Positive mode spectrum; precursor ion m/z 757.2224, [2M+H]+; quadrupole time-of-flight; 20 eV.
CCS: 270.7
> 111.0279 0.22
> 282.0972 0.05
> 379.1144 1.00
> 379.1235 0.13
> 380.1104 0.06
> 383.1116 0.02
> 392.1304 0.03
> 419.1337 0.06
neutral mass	378.1072
formula	C18H22N2O3S2
fragments	379.1144 C18H23N2O3S2+
